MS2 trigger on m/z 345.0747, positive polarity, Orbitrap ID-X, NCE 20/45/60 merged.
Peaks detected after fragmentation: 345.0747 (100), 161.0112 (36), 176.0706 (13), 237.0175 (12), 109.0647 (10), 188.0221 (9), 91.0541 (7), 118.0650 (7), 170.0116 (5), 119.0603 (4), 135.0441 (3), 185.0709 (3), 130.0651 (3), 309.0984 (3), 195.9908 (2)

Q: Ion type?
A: [M+H]+
Q: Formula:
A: C16H13ClN4O3
Q: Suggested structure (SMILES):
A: COc1cnn(-c2cc(Oc3ccc(C)cc3)ncn2)c(=O)c1Cl
